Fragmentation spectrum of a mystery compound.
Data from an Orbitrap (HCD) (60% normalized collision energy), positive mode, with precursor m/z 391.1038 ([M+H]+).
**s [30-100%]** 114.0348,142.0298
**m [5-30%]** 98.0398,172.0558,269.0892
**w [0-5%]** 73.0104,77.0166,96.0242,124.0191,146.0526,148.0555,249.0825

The [M+H]+ assignment implies a neutral mass of 391.1038 - 1.0073 = 390.0965 Da.
Of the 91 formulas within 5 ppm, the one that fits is C18H16F2N4O2S (+0.8 ppm, RDBE 12).
Formulas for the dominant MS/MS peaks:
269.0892 C16H11F2N2+, loss of C2H6N2O2S
172.0558 C11H7FN+, loss of C7H10FN3O2S
148.0555 C9H7FN+, loss of C9H10FN3O2S
98.0398 C5H5FN+, loss of C13H12FN3O2S
77.0166 CH5N2S+, loss of C17H12F2N2O2
Assigned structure O1CC2CSC(N)=NC2(c2cc(NC(=O)c3ccc(F)cn3)ccc2F)C1; molecular formula C18H16F2N4O2S.
Other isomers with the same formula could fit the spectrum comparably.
